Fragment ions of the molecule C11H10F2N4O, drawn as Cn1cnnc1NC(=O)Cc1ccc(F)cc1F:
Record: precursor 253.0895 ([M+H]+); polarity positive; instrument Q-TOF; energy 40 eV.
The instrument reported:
99.0673 100; 101.0210 3; 127.0360 81
